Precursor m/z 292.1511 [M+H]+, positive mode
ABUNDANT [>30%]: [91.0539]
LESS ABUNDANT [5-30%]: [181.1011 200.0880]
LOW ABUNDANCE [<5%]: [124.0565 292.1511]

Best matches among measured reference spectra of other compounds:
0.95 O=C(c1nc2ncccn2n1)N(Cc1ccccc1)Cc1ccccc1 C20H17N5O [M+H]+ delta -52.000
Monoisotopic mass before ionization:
291.1435
Proposed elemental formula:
C17H19F2NO
Identify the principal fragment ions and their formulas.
200.0880 C10H12F2NO+, 181.1011 C14H13+, 124.0565 C4H8F2NO+, 91.0539 C7H7+
Which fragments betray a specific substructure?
91.0539 = benzyl/tropylium
Structural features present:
alcohol, tertiary amine, benzene ring
Assigned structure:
OCC(F)(F)CN(Cc1ccccc1)Cc1ccccc1
Instrument:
Orbitrap ID-X
Energy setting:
NCE 30%
